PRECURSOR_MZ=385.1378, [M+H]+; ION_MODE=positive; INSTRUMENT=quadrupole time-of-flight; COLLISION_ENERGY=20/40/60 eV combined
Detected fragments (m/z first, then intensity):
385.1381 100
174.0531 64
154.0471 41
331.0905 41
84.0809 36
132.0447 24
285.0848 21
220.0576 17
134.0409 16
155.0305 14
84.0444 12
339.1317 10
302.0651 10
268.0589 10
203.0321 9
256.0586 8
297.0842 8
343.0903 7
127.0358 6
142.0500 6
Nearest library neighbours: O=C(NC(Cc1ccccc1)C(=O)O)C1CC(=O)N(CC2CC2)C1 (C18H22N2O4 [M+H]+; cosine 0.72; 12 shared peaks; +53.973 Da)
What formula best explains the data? C18H19F3N2O4
Which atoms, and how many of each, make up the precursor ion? C18H20F3N2O4+
Structural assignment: O=C(NC(C(=O)O)c1ccccc1C(F)(F)F)C1CC(=O)N(CC2CC2)C1
